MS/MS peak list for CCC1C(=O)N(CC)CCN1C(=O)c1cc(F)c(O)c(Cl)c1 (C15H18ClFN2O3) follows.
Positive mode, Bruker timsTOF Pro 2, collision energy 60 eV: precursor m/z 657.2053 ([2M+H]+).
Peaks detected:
m/z, интенсивность %, отнесение
72.080, 3, C4H10N+
86.096, 2, C5H12N+
86.106, 5, 
100.077, 10, C5H10NO+
157.134, 44, C8H17N2O+
172.980, 51, C7H3ClFO2+
244.054, 100, C11H12ClFNO2+
301.111, 9, C14H19ClFN2O2+
